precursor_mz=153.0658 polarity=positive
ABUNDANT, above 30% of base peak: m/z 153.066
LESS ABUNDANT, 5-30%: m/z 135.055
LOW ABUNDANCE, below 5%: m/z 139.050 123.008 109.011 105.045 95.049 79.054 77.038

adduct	[M+H]+
formula	C7H8N2O2
precursor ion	C7H9N2O2+
neutral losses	H2O (water) to 135.055
smiles	O=C(O)c1cc(C2CC2)[nH]n1
instrument	Orbitrap ID-X
collision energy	NCE 20
